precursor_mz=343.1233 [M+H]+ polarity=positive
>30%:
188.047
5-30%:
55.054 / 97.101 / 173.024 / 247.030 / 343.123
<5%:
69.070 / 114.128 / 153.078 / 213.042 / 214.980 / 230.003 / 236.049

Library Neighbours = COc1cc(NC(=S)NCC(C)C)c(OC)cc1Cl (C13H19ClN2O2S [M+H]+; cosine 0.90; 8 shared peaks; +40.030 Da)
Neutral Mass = 342.1169
Formula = C16H23ClN2O2S
Precursor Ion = C16H24ClN2O2S+
Smiles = c1(OC)cc(NC(=S)NC2CCCCCC2)c(OC)cc1Cl
Instrument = Orbitrap ID-X
Collision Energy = NCE 30
